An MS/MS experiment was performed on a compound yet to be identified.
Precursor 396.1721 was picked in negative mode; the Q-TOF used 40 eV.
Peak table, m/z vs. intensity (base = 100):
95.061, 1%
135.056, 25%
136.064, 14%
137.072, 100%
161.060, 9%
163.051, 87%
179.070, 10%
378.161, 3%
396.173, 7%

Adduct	[M-H]-
Formula	C25H23N3O2
Smiles	c1(C(NC(=O)Cc2c(C)nc(C)[nH]c2=O)c2cccc3ccccc23)ccccc1
Name	2-(2,4-dimethyl-6-oxo-1,6-dihydropyrimidin-5-yl)-N-[(naphthalen-1-yl)(phenyl)methyl]acetamide
